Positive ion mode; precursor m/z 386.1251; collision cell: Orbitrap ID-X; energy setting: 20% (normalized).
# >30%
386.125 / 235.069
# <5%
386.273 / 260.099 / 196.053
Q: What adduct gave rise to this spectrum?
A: [M+H]+
Q: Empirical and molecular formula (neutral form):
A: C16H18F3N5OS
Q: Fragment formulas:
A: 235.069 C12H9F2N2O+; 196.053 C8H10N3OS+
Q: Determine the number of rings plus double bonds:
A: 9
Q: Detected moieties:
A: amide, piperazine, imidazole, thiazole, trifluoromethyl
Q: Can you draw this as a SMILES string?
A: O=C(c1nc(C(F)(F)F)n2c1CCCC2)N1CCN(c2nccs2)CC1
